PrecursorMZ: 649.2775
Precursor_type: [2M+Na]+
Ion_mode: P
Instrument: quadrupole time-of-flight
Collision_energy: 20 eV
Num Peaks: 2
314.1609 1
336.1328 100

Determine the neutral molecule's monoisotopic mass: 313.1426
MolecularFormula: C17H19N3O3
Product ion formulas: 336.1328 C17H19N3NaO3+
